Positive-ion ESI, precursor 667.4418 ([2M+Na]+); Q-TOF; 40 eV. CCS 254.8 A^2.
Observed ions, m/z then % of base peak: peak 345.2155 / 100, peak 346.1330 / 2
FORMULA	C18H30N2O3
